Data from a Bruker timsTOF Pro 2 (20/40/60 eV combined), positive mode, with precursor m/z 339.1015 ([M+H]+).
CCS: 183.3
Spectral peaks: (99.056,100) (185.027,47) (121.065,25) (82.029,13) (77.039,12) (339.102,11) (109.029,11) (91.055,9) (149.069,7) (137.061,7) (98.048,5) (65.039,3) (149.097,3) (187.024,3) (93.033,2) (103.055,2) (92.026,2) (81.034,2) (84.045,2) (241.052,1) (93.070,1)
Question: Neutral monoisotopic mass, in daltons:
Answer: 338.0936
Question: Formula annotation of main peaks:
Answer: 185.027 C8H9O3S+, 121.065 C8H9O+, 99.056 C4H7N2O+, 98.048 C4H6N2O+, 91.055 C7H7+, 82.029 C4H4NO+, 77.039 C6H5+, 65.039 C5H5+
Question: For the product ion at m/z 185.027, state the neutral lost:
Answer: C7H10N2O2
Question: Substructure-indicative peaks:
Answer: 77.039 = phenyl
Question: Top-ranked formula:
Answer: C15H18N2O5S
Question: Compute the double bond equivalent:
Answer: 8
Question: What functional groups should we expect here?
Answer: amide, benzene ring
Question: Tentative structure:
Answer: CCOc1ccc(S(=O)(=O)C(C)C(=O)Nc2cc(C)no2)cc1
